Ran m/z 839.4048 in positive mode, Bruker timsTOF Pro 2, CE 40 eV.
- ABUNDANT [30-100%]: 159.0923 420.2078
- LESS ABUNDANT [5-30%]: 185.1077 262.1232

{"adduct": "[2M+H]+", "formula": "C20H29N5O3S", "smiles": "CCS(=O)(=O)N1CCC(NC(=O)NC(C)c2cnn(-c3ccccc3)c2C)CC1"}
